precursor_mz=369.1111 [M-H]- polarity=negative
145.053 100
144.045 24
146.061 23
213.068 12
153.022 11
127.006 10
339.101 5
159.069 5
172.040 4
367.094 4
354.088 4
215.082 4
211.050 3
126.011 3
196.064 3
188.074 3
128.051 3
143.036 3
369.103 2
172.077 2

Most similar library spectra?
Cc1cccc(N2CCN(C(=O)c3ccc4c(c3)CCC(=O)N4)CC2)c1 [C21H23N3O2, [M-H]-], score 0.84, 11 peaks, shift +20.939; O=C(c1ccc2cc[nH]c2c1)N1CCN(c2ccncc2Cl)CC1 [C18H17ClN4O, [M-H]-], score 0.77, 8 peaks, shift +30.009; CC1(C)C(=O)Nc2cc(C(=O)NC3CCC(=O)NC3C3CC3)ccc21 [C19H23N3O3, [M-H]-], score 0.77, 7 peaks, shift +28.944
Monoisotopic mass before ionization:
370.1197
What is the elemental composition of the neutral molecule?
C19H19ClN4O2
Substructures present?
amide; lactam; benzene ring; pyridine; piperazine; aryl chloride
Structure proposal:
C1CN(c2ccc(Cl)cn2)CCN1C(=O)c1ccc2c(c1)CCC(=O)N2
Instrument:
Bruker timsTOF Pro 2
Collision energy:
60 eV
Collision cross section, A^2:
200.6
